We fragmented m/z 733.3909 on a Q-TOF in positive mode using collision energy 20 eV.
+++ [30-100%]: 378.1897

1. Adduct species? [2M+Na]+
2. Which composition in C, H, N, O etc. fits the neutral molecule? C19H25N5O2
3. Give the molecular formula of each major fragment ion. 378.1897 C19H25N5NaO2+
